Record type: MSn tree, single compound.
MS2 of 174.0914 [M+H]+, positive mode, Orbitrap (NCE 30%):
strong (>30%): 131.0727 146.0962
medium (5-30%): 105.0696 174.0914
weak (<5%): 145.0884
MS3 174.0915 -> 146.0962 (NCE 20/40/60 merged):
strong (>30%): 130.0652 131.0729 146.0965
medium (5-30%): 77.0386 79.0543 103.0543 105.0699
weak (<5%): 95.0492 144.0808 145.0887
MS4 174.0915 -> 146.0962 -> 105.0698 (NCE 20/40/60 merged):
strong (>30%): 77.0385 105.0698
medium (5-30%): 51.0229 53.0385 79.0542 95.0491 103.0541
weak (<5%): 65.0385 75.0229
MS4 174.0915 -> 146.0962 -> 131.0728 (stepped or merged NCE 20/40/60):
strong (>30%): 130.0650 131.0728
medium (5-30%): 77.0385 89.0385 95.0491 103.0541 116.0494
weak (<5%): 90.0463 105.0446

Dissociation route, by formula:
C11H12NO+ -(CO)-> C10H12N+ -(C2H3N)-> C8H9+
C11H12NO+ -(CO)-> C10H12N+ -(CH3)-> C9H9N+
FORMULA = C11H11NO
SMILES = Cc1cccc2c(C=O)cn(C)c12
NAME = 1,7-dimethyl-1H-indole-3-carbaldehyde
REPORTED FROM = Lyngbya majuscula
